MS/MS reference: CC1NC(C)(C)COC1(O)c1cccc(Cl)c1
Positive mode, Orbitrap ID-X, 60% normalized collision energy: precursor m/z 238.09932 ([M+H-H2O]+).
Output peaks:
strong (>30%): 103.05392 131.07265 139.03071 130.06487 166.04171 132.08054 55.05406
medium (5-30%): 56.04926 115.05401 167.04950 105.03316 95.04881
